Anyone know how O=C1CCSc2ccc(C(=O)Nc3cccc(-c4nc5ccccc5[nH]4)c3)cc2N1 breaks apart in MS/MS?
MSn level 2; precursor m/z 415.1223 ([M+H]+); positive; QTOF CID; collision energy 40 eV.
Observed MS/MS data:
361.112: 100 | 397.112: 95 | 415.122: 88 | 360.104: 70 | 206.028: 49 | 152.017: 25 | 188.017: 21 | 210.103: 14
